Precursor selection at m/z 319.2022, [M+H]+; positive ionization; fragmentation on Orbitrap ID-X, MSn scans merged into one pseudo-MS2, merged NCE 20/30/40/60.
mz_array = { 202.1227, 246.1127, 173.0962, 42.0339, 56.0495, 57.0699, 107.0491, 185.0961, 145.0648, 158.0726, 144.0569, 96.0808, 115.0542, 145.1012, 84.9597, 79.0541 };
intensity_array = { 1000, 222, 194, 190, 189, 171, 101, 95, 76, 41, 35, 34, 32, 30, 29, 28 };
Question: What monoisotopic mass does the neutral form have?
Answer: 318.1943
Question: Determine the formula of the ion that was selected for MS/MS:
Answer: C18H27N2O3+
Question: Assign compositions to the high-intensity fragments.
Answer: 246.1127 C14H16NO3+, 202.1227 C13H16NO+, 185.0961 C13H13O+, 173.0962 C12H13O+, 107.0491 C7H7O+, 57.0699 C4H9+, 56.0495 C3H6N+, 42.0339 C2H4N+
Question: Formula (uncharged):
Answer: C18H26N2O3
Question: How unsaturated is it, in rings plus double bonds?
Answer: 7
Question: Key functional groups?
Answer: primary amine, carbamate, benzene ring, piperidine
Question: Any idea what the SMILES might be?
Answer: CC(C)(C)OC(=O)N1CCC2(CC1)CC(N)c1ccccc1O2
